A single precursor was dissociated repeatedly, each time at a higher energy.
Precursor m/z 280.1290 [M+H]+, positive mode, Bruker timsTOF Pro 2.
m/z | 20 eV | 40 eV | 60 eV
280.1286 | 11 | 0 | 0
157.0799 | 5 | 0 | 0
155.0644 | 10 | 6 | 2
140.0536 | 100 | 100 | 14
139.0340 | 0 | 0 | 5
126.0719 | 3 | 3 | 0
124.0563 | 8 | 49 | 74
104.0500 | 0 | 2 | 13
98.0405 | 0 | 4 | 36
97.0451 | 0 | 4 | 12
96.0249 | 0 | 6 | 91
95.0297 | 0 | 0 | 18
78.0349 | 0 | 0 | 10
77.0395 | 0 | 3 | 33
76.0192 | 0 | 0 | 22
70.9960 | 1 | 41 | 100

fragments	140.0536 C7H10NS+; 124.0563 C7H7FN+; 104.0500 C7H6N+; 98.0405 C5H5FN+; 96.0249 C5H3FN+; 95.0297 C6H4F+; 76.0192 C5H2N+
formula	C14H18FN3S
smiles	C(C)(C)c1nc(CNC(C)c2cncc(F)c2)cs1
name	[(1S)-1-(5-fluoropyridin-3-yl)ethyl]({[2-(propan-2-yl)-1,3-thiazol-4-yl]methyl})amine
